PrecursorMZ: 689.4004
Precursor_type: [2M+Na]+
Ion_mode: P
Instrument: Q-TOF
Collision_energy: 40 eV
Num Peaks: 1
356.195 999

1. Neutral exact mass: 333.2052
2. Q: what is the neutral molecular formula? C18H27N3O3
3. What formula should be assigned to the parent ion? C36H54N6NaO6+
